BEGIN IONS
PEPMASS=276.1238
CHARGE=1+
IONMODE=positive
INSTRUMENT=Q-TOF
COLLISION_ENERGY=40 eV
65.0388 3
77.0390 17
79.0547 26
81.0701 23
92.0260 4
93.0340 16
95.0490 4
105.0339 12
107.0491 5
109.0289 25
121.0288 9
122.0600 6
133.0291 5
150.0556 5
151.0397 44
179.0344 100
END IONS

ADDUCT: [M+H]+
CANDIDATE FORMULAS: C12H18FNO5 (-1.4 ppm), C16H13N5 (-2.1 ppm), C15H17NO4 (+2.8 ppm), C10H18ClN5O2 (+5.9 ppm), C6H16F3N7S (+9.2 ppm); 19 CHNOPSFCl formulas within 10 ppm
FORMULA: C15H17NO4
SMILES: O=C(O)COc1cccc(C(=O)NCC2CC=CC2)c1
NAME: 2-(3-{[(cyclopent-3-en-1-yl)methyl]carbamoyl}phenoxy)acetic acid
